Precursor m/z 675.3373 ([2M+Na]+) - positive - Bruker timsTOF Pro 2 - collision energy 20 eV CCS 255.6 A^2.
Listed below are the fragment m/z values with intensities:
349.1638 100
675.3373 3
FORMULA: C18H22N4O2
